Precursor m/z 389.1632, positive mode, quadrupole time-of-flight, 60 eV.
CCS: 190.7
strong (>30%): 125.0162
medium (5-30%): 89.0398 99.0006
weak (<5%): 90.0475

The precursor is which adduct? [M+H]+
Computed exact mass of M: 388.1554
Possible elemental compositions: C21H25ClN2O3 (+1.4 ppm), C16H30F2O4S2 (+1.5 ppm), C18H29Cl2F3O (+3.0 ppm), C15H26F2O9 (+3.7 ppm), C10H20F4N10S (+7.7 ppm); 116 CHNOPSFCl formulas within 10 ppm
Suggest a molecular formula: C21H25ClN2O3
Do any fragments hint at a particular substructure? 125.0162 = chlorobenzyl
Rings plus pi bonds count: 10
Functional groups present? amide, benzene ring, pyridine, aryl chloride
Tentative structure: CCN(CC1CCOCC1)C(=O)c1ccc(=O)n(Cc2ccccc2Cl)c1
